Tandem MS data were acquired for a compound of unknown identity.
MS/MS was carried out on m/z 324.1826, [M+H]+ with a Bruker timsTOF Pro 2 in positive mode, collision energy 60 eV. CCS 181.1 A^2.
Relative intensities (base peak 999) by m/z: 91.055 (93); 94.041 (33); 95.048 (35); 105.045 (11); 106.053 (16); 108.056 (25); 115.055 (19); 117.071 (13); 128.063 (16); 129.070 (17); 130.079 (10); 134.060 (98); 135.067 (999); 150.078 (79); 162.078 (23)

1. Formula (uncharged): C18H21N5O
2. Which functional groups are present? aniline nitrogen; benzene ring
3. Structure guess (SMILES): Cc1nnc2ccc(NCC3(c4ccccc4)CCOCC3)nn12
